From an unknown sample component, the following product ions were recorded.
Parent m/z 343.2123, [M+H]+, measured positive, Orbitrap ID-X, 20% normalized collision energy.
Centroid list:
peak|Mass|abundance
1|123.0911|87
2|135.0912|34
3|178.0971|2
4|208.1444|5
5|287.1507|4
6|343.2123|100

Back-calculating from [M+H]+, 343.2123 - 1.0073 yields a neutral mass of 342.2050 Da.
19 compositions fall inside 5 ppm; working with C19H26N4O2 (-1.6 ppm; RDBE 9).
Formulas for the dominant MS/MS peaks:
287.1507 C15H19N4O2+, loss of butene (C4H8)
135.0912 C8H11N2+, loss of C11H16N2O2
123.0911 C7H11N2+, loss of C12H16N2O2
Pretty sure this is CCCCOc1ccc(NC(=O)NCc2cnn3c2CCCC3)cc1 - formula checks out as C19H26N4O2.
